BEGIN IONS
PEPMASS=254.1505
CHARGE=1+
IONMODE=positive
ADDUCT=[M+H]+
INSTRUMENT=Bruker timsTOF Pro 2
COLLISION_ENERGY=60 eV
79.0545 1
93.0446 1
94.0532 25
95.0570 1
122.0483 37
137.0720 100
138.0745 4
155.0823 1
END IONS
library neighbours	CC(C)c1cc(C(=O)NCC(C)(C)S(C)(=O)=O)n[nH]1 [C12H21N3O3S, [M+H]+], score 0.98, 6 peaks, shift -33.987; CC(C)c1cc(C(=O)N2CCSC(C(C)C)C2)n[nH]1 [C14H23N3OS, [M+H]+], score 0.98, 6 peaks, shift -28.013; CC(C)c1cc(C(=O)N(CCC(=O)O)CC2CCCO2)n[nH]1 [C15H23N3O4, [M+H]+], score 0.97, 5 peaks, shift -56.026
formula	C12H19N3O3
precursor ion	C12H20N3O3+
groups	carboxylic acid; amide; pyrazole
smiles	CC(C)c1cc(C(=O)NCC(C)(C)C(=O)O)n[nH]1
name	2,2-dimethyl-3-{[5-(propan-2-yl)-1H-pyrazol-3-yl]formamido}propanoic acid
